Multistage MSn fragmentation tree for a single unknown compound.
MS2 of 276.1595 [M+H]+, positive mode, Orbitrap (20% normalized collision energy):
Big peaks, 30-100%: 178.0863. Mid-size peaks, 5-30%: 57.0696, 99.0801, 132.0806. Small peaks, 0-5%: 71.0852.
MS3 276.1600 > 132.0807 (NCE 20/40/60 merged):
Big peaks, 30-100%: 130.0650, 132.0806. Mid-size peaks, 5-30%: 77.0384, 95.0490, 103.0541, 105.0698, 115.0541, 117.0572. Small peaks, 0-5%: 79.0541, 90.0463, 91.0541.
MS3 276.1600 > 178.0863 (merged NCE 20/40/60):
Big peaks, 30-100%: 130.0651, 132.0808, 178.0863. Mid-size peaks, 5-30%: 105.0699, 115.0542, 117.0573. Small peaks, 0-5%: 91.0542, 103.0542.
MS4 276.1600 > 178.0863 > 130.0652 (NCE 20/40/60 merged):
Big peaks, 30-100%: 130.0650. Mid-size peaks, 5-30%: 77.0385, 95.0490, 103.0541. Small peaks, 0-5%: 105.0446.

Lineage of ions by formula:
C16H22NO3+ -(C7H12O3)-> C9H10N+
C16H22NO3+ -(C6H10O)-> C10H12NO2+ -(CH4O2)-> C9H8N+
Chemical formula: C16H21NO3. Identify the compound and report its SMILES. CC(C)(C)CC(=O)N1Cc2ccccc2CC1C(=O)O.
